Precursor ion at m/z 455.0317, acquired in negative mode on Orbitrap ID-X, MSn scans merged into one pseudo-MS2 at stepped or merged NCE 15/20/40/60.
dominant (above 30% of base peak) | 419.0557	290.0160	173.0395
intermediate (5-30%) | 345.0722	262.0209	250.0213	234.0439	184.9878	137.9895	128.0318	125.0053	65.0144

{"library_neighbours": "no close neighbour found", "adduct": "[M+Cl]-", "formula": "C19H15ClF2N4OS", "groups": "amide, thioether, benzene ring, pyrimidine, aryl fluoride, aryl chloride", "smiles": "O=C(CSc1cc(NCc2ccc(Cl)cc2)ncn1)Nc1cc(F)ccc1F"}
